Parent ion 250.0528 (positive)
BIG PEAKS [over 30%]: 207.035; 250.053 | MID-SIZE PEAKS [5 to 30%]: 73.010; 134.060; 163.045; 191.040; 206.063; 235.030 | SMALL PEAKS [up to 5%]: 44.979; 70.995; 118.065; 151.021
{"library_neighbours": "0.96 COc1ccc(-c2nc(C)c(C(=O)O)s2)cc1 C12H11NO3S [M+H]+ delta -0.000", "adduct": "[M+H]+", "candidate_formulas": "C10H13F2NS2 (-0.9 ppm), C7H12ClN5OS (+1.7 ppm), C12H11NO3S (-1.8 ppm), C6H10F3NO6 (-2.0 ppm), C10H5F2N5O (-2.8 ppm); 11 CHNOPSFCl formulas within 5 ppm", "formula": "C12H11NO3S", "fragments": "235.030 C11H9NO3S+, 207.035 C10H9NO2S+, 163.045 C9H9NS+", "neutral_losses": "CH3 (a methyl radical) to 235.030", "smiles": "COc1cccc(-c2nc(C)c(C(=O)O)s2)c1", "instrument": "Orbitrap ID-X", "collision_energy": "NCE 45%"}
